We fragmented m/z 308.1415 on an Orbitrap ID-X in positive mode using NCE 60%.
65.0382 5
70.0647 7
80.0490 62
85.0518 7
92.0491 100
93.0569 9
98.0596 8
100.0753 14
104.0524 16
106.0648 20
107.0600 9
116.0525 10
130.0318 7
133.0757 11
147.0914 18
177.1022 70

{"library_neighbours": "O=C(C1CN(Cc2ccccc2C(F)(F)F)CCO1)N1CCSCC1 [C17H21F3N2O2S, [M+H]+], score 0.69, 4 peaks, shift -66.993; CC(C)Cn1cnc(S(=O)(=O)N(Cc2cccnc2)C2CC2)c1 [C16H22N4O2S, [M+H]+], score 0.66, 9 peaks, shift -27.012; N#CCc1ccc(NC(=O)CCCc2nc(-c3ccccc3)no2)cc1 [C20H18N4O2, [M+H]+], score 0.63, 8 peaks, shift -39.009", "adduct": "[M+H]+", "candidate_formulas": "C12H19F2N3O4 (-0.5 ppm), C16H22NO3P (+1.6 ppm), C7H20ClF2N7O2 (+2.3 ppm), C15H21N3O2S (-4.0 ppm), C11H17N9S (+4.8 ppm); 16 CHNOPSFCl formulas within 5 ppm", "formula": "C15H21N3O2S", "fragments": "177.1022 C10H13N2O+, 147.0914 C9H11N2+, 133.0757 C8H9N2+, 106.0648 C7H8N+, 104.0524 C4H10NS+, 100.0753 C5H10NO+, 92.0491 C6H6N+, 80.0490 C5H6N+", "smiles": "O=C(C1CN(Cc2ccncc2)CCO1)N1CCSCC1"}
